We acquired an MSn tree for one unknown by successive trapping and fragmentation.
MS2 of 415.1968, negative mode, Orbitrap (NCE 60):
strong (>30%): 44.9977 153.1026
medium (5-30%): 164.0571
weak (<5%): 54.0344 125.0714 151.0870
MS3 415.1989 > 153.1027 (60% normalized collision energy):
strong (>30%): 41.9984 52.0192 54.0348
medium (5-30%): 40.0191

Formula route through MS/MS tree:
C21H27N4O5- -(C13H14N2O4)-> C8H13N2O-
- Precursor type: [M+HCOO]-
- Proposed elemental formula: C20H26N4O3
- Any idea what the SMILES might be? O=C(NC1CC1)C1CCCN1C(=O)NCc1ccc(N2CCCC2=O)cc1
